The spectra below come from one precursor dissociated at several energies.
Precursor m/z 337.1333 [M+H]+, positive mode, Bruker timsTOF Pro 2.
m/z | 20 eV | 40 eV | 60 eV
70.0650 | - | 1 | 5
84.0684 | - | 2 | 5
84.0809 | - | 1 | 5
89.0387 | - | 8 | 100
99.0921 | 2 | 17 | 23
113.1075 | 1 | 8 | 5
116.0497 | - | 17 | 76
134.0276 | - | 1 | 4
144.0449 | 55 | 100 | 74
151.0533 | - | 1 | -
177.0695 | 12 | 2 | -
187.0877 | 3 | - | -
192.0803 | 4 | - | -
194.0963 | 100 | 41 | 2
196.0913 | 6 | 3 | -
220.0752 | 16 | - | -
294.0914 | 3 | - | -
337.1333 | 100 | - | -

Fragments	220.0752 C7H14N3O3S+, 177.0695 C6H13N2O2S+, 144.0449 C9H6NO+, 116.0497 C8H6N+, 99.0921 C5H11N2+
Formula	C15H20N4O3S
Smiles	NS(=O)(=O)CCN1CCN(C(=O)c2cc3ccccc3[nH]2)CC1
